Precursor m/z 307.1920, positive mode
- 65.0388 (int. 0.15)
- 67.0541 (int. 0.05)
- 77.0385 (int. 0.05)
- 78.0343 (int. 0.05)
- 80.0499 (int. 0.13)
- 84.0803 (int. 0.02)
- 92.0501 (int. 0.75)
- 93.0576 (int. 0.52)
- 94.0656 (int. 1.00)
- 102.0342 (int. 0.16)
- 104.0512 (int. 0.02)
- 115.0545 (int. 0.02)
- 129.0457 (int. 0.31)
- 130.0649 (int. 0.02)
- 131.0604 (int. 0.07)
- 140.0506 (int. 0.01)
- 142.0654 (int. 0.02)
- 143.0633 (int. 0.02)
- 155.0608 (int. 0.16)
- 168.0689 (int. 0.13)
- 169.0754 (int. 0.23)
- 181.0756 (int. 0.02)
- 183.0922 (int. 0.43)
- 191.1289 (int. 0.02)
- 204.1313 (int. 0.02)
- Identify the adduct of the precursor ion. [M+H]+
- Which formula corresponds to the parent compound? C19H22N4
- What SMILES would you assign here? c1cc(C#N)ccc1N1CCC(CN(C)Cc2cccnc2)C1
- Which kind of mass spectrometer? Bruker timsTOF Pro 2
- Which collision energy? 60 eV
- Collision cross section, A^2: 170.8
